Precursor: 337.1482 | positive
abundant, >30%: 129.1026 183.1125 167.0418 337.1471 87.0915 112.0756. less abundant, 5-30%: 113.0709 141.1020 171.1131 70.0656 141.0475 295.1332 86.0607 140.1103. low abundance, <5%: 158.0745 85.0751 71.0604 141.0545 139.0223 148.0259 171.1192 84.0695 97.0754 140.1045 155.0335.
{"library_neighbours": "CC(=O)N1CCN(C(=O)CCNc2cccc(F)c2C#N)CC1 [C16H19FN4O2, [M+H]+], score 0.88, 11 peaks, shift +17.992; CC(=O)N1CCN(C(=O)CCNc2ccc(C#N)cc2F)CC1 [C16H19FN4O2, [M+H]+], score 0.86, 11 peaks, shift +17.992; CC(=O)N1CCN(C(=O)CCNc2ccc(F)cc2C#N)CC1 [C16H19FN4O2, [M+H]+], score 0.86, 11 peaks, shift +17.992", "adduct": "[M+H]+", "formula": "C16H18F2N4O2", "smiles": "CC(=O)N1CCN(C(=O)CCNc2c(F)cc(C#N)cc2F)CC1", "instrument": "Bruker timsTOF Pro 2", "collision_energy": "20/40/60 eV combined", "ccs": "172.6"}
